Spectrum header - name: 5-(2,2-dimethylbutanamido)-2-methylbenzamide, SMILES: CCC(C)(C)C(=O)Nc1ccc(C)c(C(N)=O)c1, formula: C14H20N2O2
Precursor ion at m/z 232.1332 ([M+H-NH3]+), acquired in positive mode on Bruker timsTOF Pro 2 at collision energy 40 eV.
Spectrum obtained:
strong (>30%): 71.0856 [C5H11+] 79.0543 [C6H7+] 77.0388 [C6H5+] 106.0657 [C7H8N+]
medium (5-30%): 160.0767 107.0495 134.0609 [C8H8NO+] 174.0912 [C11H12NO+] 91.0540 [C7H7+] 132.0802
weak (<5%): 80.0501 [C5H6N+] 89.0397 [C7H5+] 146.0975 [C10H12N+] 175.1008 [C11H13NO+] 204.1403 [C13H18NO+] 120.0809 [C8H10N+]
